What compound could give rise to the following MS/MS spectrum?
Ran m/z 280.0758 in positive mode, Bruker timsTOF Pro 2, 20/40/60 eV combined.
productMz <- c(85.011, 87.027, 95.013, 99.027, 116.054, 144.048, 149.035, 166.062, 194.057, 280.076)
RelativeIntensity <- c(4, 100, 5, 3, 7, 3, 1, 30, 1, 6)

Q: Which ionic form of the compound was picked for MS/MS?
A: [M+H]+
Q: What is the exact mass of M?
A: 279.0678
Q: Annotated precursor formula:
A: C12H14N3O3S+
Q: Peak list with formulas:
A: 166.062 C7H8N3O2+; 116.054 C5H10NS+; 87.027 C4H7S+
Q: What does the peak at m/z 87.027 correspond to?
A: C4H7S+
Q: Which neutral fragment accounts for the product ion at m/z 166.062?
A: C5H6OS
Q: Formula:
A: C12H13N3O3S
Q: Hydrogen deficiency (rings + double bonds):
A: 8
Q: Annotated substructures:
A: amide, thioether, furan
Q: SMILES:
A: N(Cc1noc(-c2ccco2)n1)C(=O)C1CCCS1
